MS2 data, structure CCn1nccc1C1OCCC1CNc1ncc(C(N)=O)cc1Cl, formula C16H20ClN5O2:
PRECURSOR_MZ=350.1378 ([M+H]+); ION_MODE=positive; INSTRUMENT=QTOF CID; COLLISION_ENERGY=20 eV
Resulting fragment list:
MZ	167.119	179.119	184.028	333.111	350.138
I(rel)	100.0	12.0	15.6	9.3	14.7
ion	C9H15N2O+	-	C7H7ClN3O+	C16H18ClN4O2+	C16H21ClN5O2+
